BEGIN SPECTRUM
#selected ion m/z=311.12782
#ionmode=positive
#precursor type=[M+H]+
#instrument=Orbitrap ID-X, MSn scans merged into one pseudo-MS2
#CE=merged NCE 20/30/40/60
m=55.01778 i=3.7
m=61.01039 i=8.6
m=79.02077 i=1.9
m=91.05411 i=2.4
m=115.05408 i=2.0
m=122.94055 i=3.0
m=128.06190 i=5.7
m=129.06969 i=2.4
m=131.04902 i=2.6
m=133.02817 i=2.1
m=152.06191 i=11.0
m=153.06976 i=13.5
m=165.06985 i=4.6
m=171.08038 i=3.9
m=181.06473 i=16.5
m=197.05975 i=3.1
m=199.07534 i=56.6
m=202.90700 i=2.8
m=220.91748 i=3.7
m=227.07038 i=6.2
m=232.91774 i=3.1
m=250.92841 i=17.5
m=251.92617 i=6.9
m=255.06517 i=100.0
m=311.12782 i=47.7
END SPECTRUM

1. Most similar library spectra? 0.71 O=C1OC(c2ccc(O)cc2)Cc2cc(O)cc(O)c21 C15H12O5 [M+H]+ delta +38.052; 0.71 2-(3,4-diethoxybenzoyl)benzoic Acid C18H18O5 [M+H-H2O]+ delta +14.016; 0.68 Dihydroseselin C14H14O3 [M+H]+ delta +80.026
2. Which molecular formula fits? C19H18O4
3. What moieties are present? phenol, benzene ring
4. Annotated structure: CCCCOc1ccc(-c2cc3ccc(O)cc3oc2=O)cc1
